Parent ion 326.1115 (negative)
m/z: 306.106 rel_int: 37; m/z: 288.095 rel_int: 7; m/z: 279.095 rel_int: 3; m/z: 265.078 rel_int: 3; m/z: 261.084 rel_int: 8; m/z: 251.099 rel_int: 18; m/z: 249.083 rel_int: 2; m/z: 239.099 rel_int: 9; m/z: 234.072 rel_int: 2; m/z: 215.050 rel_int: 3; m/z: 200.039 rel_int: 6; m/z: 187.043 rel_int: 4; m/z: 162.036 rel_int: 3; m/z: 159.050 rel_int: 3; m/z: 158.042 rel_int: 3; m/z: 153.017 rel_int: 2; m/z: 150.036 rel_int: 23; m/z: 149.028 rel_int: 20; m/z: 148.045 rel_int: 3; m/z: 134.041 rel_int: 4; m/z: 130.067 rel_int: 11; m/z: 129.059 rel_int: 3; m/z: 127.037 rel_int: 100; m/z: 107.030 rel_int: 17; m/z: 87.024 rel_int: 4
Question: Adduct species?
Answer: [M-H]-
Question: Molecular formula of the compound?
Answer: C18H15F2N3O
Question: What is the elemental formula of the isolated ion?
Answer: C18H14F2N3O-
Question: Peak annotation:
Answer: 306.106 C18H13FN3O-, 288.095 C18H11FN3-, 200.039 C11H5FN2O-, 150.036 C8H5FNO-, 149.028 C8H4FNO-, 134.041 C8H5FN-, 127.037 C7H5F2-, 107.030 C7H4F-
Question: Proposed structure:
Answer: Cc1ccccc1-n1nccc1NC(=O)Cc1ccc(F)cc1F
Question: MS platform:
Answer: Bruker timsTOF Pro 2
Question: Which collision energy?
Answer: 40 eV
Question: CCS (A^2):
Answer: 172.1
